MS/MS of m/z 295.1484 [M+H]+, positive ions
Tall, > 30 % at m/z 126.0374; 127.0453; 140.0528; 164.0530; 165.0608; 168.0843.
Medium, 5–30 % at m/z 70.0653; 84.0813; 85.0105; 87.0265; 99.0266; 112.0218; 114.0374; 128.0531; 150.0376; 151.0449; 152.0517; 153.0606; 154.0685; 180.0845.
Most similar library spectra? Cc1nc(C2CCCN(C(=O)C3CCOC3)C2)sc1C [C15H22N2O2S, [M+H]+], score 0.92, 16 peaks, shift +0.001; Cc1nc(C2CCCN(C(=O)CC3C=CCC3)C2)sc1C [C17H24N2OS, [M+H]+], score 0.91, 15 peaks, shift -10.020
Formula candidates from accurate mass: C15H19F5 (+1.5 ppm), C15H22N2O2S (+3.1 ppm), C13H24FO4P (+5.1 ppm), C12H20F2N2O4 (+6.8 ppm); 25 CHNOPSFCl formulas within 10 ppm
So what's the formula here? C15H22N2O2S
Top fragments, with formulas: 168.0843 C9H14NS+, 127.0453 C6H9NS+, 126.0374 C6H8NS+
Best-matching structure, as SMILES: CCc1csc(C2CCCN(C(=O)C3CCOC3)C2)n1
Name: 3-(4-ethyl-1,3-thiazol-2-yl)-1-(oxolane-3-carbonyl)piperidine
Which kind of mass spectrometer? Bruker timsTOF Pro 2
Which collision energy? 60 eV
Collision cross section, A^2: 163.3
